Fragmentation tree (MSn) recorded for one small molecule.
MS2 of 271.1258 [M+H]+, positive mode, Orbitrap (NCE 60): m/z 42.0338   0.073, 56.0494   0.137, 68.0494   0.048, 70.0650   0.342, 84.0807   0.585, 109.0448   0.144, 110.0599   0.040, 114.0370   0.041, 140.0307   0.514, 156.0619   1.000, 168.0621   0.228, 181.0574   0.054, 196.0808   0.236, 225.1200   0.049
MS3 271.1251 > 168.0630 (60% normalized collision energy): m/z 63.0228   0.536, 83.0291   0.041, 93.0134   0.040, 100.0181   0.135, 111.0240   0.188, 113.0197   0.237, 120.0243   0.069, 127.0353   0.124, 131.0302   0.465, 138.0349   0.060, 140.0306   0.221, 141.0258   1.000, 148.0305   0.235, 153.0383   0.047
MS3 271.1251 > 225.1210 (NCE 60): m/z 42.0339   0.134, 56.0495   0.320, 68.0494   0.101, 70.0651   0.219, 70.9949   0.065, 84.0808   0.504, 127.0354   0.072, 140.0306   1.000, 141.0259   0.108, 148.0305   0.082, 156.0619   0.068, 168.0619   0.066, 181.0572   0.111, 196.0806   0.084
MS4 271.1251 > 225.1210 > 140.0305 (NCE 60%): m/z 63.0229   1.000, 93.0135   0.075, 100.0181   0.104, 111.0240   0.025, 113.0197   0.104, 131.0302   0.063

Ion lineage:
C13H17F2N2O2+ -(C4H9NO2)-> C9H8F2N+
C13H17F2N2O2+ -(CH2O2)-> C12H15F2N2+ -(C5H11N)-> C7H4F2N+
Formula	C13H16F2N2O2
Smiles	CC(C(=O)O)N1CCN(c2cc(F)ccc2F)CC1
Name	2-[4-(2,5-difluorophenyl)piperazin-1-yl]propanoic acid
